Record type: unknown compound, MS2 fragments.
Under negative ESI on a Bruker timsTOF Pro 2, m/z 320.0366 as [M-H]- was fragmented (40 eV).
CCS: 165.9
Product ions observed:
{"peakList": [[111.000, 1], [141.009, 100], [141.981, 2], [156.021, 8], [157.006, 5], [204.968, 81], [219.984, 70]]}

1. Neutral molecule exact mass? 321.0438
2. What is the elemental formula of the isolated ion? C12H15ClNO5S-
3. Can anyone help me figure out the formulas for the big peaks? 219.984 C7H7ClNO3S-
4. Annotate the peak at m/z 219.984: C7H7ClNO3S-
5. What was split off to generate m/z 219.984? C5H8O2
6. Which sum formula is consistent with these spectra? C12H16ClNO5S
7. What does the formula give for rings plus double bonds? 5
8. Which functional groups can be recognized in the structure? carboxylic acid; methoxy; sulfonamide; benzene ring; aryl chloride
9. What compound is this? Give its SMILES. COc1cc(S(=O)(=O)NC(C(=O)O)C(C)C)ccc1Cl
